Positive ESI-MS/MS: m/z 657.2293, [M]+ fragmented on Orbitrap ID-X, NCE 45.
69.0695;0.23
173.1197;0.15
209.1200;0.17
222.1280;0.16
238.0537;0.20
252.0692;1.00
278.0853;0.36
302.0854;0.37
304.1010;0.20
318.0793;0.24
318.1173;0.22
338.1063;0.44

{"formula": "C33H41N2O8S2+", "groups": "carboxylic acid, aniline nitrogen, sulfonic acid, benzene ring", "smiles": "OS(=O)(=O)c1ccc2c(c1)C(C)(C)C(=CC=CC=CC1=[N+](CCCCCC(=O)O)c3ccc(S(=O)(=O)O)cc3C1(C)C)N2CC"}
